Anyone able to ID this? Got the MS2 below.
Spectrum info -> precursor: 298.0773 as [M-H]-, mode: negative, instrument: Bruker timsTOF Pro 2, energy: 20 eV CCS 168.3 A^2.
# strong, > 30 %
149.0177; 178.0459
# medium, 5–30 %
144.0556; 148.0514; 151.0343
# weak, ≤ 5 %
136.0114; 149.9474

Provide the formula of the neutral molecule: C14H13N5OS
Functional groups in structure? secondary amine, nitrile, urea, pyridine, thiophene
What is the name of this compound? 3-{3-cyano-4H,5H,6H,7H-thieno[2,3-c]pyridin-2-yl}-1-(pyridin-3-yl)urea
What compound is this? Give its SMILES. N#Cc1c(NC(=O)Nc2cccnc2)sc2c1CCNC2
